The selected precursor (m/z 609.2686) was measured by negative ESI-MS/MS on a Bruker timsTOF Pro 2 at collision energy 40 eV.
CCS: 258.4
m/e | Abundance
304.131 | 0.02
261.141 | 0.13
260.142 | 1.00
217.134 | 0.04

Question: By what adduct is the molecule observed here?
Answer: [2M-H]-
Question: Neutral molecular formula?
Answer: C15H19N3O4
Question: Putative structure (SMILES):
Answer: NC(=O)c1ccc(CNC(=O)C(C(=O)O)C2CCCC2)cn1
